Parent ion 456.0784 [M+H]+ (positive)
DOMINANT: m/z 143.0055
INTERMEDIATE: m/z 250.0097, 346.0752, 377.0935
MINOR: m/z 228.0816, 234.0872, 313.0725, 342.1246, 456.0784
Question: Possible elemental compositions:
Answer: C16H17ClF3N3O7 (+0.9 ppm), C22H16Cl2FN5O (-1.0 ppm), C19H19ClFN3O5S (-1.5 ppm), C18H16F3N5O2S2 (+3.0 ppm), C19H16ClF2N3O6 (+3.4 ppm); 179 CHNOPSFCl formulas within 5 ppm
Question: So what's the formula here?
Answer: C19H19ClFN3O5S
Question: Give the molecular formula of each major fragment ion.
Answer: 377.0935 C18H17ClFN3O3+; 346.0752 C17H14ClFN3O2+; 342.1246 C18H17FN3O3+; 250.0097 C9H10ClFNO2S+; 143.0055 C7H5ClF+
Question: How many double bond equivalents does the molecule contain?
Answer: 11
Question: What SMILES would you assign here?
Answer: n1oc(CN(Cc2c(F)cccc2Cl)S(C)(=O)=O)nc1-c1cc(OC)ccc1OC
Question: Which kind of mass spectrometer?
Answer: Orbitrap ID-X
Question: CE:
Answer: stepped or merged NCE 15/20/60
